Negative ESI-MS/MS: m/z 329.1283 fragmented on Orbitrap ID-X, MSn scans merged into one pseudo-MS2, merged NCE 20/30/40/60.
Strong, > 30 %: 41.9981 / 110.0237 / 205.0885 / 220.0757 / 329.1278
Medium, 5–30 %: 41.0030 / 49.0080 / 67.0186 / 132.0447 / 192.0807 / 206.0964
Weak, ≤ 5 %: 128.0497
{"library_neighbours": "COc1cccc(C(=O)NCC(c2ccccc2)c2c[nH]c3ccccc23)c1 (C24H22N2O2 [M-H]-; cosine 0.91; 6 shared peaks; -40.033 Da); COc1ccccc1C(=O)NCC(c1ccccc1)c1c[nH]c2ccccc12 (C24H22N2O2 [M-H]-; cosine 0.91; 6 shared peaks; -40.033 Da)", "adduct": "[M-H]-", "formula": "C21H18N2O2", "precursor_ion": "C21H17N2O2-", "diagnostic_ions": "41.9981 = cyanate", "smiles": "O=C(NCC(c1ccccc1)c1c[nH]c2ccccc12)c1ccco1"}
